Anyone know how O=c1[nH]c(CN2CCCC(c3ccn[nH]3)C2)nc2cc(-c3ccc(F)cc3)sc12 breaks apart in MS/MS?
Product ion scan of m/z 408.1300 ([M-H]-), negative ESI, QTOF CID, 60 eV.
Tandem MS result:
S (>30%):
258.0265
M (5-30%):
81.9751, 202.0127, 216.0161 [C11H5FN2S-], 245.0190 [C12H6FN2OS-], 257.0187 [C13H6FN2OS-], 274.0453 [C13H9FN3OS-], 284.0293, 286.0450 [C14H9FN3OS-]
W (<5%):
151.0022, 229.0230 [C12H6FN2S-], 270.0146 [C13H5FN3OS-]
CCS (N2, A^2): 200.6
